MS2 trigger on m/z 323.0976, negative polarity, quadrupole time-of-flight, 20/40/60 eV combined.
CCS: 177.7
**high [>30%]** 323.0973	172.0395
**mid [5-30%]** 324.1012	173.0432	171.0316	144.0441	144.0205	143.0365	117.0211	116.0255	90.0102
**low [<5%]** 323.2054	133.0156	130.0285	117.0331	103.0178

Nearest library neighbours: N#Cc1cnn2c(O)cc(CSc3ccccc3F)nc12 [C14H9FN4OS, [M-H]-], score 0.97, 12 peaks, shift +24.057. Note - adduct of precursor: [M-H]-. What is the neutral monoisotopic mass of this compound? 324.1045. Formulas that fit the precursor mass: C17H16N4OS (+1.2 ppm), C16H21ClN2OS (-4.4 ppm), C17H21FOS2 (+9.5 ppm); 63 CHNOPSFCl formulas within 10 ppm. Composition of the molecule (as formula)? C17H16N4OS. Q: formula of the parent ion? C17H15N4OS-. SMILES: CC(C)c1ccc(SCc2cc(O)n3ncc(C#N)c3n2)cc1.
